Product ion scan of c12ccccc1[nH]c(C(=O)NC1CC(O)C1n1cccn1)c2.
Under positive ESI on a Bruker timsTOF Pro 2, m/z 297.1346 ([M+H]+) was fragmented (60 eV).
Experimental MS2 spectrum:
89.039: 1000 / 116.050: 509 = C8H6N+ / 144.045: 293 = C9H6NO+
69.046: 28 = C3H5N2+
